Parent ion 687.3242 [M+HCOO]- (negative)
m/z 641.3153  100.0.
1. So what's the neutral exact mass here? 642.3251
2. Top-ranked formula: C32H50O13
3. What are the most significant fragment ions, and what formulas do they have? 641.3153 C32H49O13-
4. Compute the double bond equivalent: 8
5. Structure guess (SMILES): C=C1CC23CCC4C(C)(C(=O)O)CCCC4(C)C2CCC1(OC1OC(CO)C(O)C(O)C1OC1OC(CO)C(O)C(O)C1O)C3
6. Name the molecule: Steviolbioside
7. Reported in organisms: Stevia rebaudiana
8. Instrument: Orbitrap ID-X
9. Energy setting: 20% (normalized)
